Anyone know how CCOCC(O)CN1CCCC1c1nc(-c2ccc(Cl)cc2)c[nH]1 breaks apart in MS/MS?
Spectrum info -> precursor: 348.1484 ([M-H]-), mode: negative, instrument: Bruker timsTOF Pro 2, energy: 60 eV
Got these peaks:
93.047 = 2
155.059 = 6
177.022 = 24 C9H6ClN2-
190.031 = 4
191.036 = 17 C10H8ClN2-
202.019 = 64 C10H5ClN3-
203.039 = 100 C11H8ClN2-
204.011 = 4
216.048 = 12
217.054 = 18 C12H10ClN2-
218.047 = 21 C11H9ClN3-
229.054 = 9 C13H10ClN2-
242.048 = 3 C13H9ClN3-
246.081 = 18 C13H13ClN3-
260.094 = 6 C14H15ClN3-
284.095 = 2 C16H15ClN3-
Collision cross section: 188.2
